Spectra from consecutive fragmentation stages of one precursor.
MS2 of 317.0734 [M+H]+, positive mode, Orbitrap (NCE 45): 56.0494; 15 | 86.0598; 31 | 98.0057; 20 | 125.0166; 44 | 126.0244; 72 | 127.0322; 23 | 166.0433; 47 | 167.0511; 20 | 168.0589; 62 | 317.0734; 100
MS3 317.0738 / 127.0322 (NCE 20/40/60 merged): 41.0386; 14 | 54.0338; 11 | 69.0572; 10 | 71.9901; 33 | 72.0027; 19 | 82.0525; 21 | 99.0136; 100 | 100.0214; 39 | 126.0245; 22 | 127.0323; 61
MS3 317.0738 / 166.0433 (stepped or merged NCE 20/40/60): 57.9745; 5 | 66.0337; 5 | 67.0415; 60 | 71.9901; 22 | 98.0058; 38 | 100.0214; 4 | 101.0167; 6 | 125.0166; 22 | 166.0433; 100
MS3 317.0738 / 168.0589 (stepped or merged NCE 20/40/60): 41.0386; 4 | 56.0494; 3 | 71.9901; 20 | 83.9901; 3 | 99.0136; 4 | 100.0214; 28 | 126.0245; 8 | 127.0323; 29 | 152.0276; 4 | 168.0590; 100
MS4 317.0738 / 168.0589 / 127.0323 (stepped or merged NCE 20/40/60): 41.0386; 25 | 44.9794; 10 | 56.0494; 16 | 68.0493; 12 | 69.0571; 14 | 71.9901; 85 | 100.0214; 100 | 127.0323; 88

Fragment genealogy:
C11H17N4O3S2+, minus C4H9NO3S gives C7H8N3S+
C11H17N4O3S2+, minus C4H7NO3S gives C7H10N3S+, minus C2H3N gives C5H7N2S+
What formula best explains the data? C11H16N4O3S2. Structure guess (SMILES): CCc1nc2sc(C)nn2c1S(=O)(=O)N1CCOCC1. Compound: 4-({6-ETHYL-2-METHYLIMIDAZO[2,1-B][1,3,4]THIADIAZOL-5-YL}SULFONYL)MORPHOLINE.
